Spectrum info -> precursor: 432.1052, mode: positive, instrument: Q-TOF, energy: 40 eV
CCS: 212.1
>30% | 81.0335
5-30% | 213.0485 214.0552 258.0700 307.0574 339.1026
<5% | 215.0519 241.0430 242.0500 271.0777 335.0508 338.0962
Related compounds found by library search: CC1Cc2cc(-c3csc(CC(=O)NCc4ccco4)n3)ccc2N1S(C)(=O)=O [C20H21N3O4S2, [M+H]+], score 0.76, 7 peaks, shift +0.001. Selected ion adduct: [M+H]+. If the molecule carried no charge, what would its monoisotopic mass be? 431.0973. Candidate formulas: C20H21N3O4S2 (+1.3 ppm), C19H23ClFNO5S (+2.3 ppm), C14H21ClF3N5O3S (-6.1 ppm), C16H23FN5O2PS2 (-8.3 ppm); 245 CHNOPSFCl formulas within 10 ppm. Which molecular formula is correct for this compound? C20H21N3O4S2. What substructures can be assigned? amide, aniline nitrogen, sulfonamide, benzene ring, furan, thiazole. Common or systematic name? 2-{4-[1-(ethanesulfonyl)-2,3-dihydro-1H-indol-5-yl]-1,3-thiazol-2-yl}-N-[(furan-2-yl)methyl]acetamide. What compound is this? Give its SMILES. c1(-c2ccc3c(c2)CCN3S(=O)(=O)CC)csc(CC(=O)NCc2ccco2)n1.
